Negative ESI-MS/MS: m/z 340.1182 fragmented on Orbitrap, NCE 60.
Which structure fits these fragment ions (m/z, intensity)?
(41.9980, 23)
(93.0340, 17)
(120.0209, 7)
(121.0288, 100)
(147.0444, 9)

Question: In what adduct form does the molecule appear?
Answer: [M-H]-
Question: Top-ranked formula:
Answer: C19H19NO5
Question: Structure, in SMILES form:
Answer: COC(=O)c1ccc(C(=O)NCC2(O)CCOc3ccccc32)cc1
